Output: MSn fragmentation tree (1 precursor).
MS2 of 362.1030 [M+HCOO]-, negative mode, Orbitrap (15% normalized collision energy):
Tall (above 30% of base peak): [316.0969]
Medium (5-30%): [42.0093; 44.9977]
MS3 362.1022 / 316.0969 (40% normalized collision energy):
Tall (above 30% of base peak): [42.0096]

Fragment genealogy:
C16H17ClN5O3-, minus CH2O2 gives C15H15ClN5O-
{"formula": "C15H16ClN5O", "name": "N-{[5-(2-chlorophenyl)furan-2-yl]methyl}-1-propyl-1H-tetrazol-5-amine", "smiles": "CCCn1nnnc1NCc1ccc(-c2ccccc2Cl)o1"}
